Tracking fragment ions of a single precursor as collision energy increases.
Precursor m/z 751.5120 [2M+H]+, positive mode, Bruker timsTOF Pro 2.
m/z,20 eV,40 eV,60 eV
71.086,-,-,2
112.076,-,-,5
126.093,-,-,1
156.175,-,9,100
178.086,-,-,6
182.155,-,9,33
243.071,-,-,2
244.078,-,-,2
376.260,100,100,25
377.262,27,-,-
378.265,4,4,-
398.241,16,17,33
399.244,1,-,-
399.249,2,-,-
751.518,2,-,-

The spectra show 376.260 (C21H34N3O3+) as the strongest signal at low energy, with 156.175 (C10H22N+) taking its place at high energy.
1. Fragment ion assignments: 376.260 C21H34N3O3+; 182.155 C11H20NO+; 156.175 C10H22N+
2. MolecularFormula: C21H33N3O3
3. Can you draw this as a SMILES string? COCC(=O)Nc1cccc(CNC(=O)N2CCC(C)(C)CC(C)(C)C2)c1
